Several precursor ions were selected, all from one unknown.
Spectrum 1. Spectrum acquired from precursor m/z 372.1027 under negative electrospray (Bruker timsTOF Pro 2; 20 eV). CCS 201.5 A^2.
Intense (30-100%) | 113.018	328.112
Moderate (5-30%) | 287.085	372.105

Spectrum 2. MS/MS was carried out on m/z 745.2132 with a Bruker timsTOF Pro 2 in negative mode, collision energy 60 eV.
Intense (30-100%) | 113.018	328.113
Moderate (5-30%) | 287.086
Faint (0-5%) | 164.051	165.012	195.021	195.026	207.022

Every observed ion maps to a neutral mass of 373.1100 from 372.1027 as [M-H]-, 373.1102 from 745.2132 as [2M-H]-.
Formula: C18H19N3O4S
Fragments: from the [M-H]- precursor, 328.112 C17H18N3O2S-, 113.018 C4H5N2S-
Smiles: Cc1cccc(N2CC(C(=O)NCc3nc(C(=O)O)cs3)CC2=O)c1C
